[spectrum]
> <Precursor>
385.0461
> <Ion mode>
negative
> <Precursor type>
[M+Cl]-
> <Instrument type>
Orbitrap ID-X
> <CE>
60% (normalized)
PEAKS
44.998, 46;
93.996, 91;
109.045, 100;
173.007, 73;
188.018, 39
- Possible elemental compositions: C13H19FN2O4S2 (-0.9 ppm), C17H6N10 (-2.8 ppm), C15H23ClO3S2 (-2.9 ppm), C13H22ClF3OS2 (+4.1 ppm); 65 CHNOPSFCl formulas within 5 ppm
- what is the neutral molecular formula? C13H19FN2O4S2
- Sum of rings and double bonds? 5
- Translate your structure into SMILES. Cc1ccc(S(=O)(=O)N2CCCC(NS(C)(=O)=O)C2)cc1F
